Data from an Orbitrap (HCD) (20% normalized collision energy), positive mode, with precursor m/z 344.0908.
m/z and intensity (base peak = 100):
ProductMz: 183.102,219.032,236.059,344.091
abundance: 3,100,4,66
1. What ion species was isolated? [M+H]+
2. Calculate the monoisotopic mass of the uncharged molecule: 343.0836
3. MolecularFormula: C16H14ClN5O2
4. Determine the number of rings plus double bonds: 12
5. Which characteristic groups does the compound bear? amide; pyridine; pyrazole; pyrimidine; aryl chloride
6. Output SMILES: O=C(Cn1cccn1)N1CCc2nc3ccc(Cl)cn3c(=O)c2C1
